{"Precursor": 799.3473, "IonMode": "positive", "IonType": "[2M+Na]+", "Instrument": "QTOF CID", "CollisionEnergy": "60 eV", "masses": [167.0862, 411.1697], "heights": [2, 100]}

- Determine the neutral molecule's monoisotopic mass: 388.1787
- What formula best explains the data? C24H24N2O3
- What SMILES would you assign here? CN(C(=O)CN1C(=O)C2CC=CCC2C1=O)C(c1ccccc1)c1ccccc1
- What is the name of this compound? 2-(1,3-dioxo-2,3,3a,4,7,7a-hexahydro-1H-isoindol-2-yl)-N-(diphenylmethyl)-N-methylacetamide
